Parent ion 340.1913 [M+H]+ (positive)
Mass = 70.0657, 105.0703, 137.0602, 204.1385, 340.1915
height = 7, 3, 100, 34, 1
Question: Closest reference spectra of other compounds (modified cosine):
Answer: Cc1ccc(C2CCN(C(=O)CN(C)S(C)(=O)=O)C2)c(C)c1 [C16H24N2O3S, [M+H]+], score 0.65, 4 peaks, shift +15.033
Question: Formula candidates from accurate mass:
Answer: C21H25NO3 (+1.7 ppm), C11H26FN7O2S (-3.7 ppm), C18H29NO3S (-8.2 ppm); 31 CHNOPSFCl formulas within 10 ppm
Question: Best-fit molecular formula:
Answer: C21H25NO3
Question: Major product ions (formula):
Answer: 204.1385 C13H18NO+, 137.0602 C8H9O2+, 70.0657 C4H8N+
Question: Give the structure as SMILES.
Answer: COc1cc(CN(C(=O)CC(C)c2ccccc2)C2CC2)ccc1O
Question: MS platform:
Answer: Bruker timsTOF Pro 2
Question: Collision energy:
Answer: 20 eV
Question: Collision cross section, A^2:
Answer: 183.1
